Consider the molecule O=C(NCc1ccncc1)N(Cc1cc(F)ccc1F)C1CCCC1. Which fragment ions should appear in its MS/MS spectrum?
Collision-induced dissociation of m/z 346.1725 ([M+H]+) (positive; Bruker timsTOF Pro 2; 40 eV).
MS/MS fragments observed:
STRONG [30-100%] | 135.056 [C7H7N2O+]
MEDIUM [5-30%] | 127.036 [C7H5F2+], 93.057 [C6H7N+], 107.061 [C6H7N2+]
WEAK [0-5%] | 144.062 [C7H8F2N+], 212.125 [C12H16F2N+]
CCS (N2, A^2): 185.7
